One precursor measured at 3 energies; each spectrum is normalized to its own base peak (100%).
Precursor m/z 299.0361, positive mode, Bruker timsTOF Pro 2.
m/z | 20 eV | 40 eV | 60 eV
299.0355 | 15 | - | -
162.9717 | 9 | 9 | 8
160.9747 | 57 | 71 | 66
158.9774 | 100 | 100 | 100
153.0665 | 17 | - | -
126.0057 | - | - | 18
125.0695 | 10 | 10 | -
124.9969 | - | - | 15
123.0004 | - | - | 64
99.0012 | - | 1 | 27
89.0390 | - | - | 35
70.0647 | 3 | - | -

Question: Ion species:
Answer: [M+H]+
Question: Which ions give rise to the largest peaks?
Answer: 158.9774 C7H5Cl2+, 153.0665 C7H9N2O2+, 125.0695 C6H9N2O+, 123.0004 C7H4Cl+, 89.0390 C7H5+
Question: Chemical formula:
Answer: C13H12Cl2N2O2
Question: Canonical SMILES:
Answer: O=C1CN(C2CC2)C(=O)N1Cc1ccc(Cl)cc1Cl
